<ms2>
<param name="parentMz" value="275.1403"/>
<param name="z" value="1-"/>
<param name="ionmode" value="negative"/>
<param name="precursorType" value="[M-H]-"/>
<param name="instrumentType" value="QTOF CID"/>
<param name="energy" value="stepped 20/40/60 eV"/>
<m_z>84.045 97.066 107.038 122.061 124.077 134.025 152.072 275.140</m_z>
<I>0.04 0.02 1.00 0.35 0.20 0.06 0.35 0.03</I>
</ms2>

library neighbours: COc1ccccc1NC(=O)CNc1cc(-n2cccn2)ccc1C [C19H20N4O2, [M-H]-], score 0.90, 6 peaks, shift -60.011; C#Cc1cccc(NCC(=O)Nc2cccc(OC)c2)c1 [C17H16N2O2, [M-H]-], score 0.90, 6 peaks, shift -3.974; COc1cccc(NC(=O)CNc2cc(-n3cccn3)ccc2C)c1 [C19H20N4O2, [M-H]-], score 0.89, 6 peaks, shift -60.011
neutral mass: 276.1474
formula: C15H20N2O3
precursor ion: C15H19N2O3-
smiles: COc1ccccc1NC(=O)CCCNC(=O)C1CC1
